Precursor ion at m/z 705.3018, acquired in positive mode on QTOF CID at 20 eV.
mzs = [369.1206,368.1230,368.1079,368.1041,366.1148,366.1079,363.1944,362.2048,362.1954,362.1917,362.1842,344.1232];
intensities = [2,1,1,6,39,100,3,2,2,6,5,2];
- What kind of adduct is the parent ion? [2M+Na]+
- Monoisotopic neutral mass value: 341.1562
- Elemental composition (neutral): C19H23N3OS
- Give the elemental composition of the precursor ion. C38H46N6NaO2S2+
